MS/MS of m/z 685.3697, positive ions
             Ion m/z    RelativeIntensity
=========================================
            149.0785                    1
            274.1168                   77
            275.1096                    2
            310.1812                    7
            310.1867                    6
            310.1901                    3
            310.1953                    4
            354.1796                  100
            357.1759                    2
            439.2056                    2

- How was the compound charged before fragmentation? [2M+Na]+
- Neutral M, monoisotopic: 331.1896
- Which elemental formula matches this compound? C18H25N3O3
- What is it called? [1,1'-bi(cyclopropane)]-1-yl 1-[(cyclohexylcarbamoyl)methyl]-1H-pyrazole-4-carboxylate
- Top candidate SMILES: O=C(Cn1cc(C(=O)OC2(C3CC3)CC2)cn1)NC1CCCCC1
- Which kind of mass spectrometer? Bruker timsTOF Pro 2
- Energy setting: 60 eV
- Collision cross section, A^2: 275.1
